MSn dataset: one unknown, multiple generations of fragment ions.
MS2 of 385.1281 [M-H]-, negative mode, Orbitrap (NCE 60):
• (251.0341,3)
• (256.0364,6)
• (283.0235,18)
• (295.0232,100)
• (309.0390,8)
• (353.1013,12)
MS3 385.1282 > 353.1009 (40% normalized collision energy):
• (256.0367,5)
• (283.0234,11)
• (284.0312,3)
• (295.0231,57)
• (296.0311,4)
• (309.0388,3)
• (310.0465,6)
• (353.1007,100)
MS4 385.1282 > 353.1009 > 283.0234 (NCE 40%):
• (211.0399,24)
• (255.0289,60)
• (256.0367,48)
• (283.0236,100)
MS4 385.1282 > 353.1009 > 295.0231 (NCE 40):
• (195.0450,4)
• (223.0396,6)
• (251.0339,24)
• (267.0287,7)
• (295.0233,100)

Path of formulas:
C21H21O7- -(CH4O)-> C20H17O6- -(C5H10)-> C15H7O6-
C21H21O7- -(CH4O)-> C20H17O6- -(C4H10)-> C16H7O6-
Provide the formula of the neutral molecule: C21H22O7
Classification: Benzenoids > Anthracenes > Anthraquinones
Structure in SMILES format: CCCCCC(OC)c1c(O)cc2c(c1O)C(=O)c1c(O)cc(O)cc1C2=O
Title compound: 1,3,6,8-Tetrahydroxy-2-[(1S)-1-methoxyhexyl]anthracene-9,10-dione
